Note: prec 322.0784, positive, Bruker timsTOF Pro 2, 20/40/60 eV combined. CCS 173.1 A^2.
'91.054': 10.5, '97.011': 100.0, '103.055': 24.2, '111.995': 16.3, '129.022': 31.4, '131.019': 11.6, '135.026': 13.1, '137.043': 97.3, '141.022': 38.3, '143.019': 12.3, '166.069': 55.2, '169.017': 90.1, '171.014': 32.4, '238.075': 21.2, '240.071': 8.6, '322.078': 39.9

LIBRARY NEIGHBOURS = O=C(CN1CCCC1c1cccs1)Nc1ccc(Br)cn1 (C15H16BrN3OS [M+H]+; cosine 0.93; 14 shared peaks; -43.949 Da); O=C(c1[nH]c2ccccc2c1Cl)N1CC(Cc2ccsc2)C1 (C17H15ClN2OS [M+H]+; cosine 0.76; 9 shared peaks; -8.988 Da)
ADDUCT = [M+H]+
NEUTRAL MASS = 321.0703
FORMULA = C15H16ClN3OS
SMILES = n1cc(Cl)ccc1NC(=O)CN1CCCC1c1cccs1
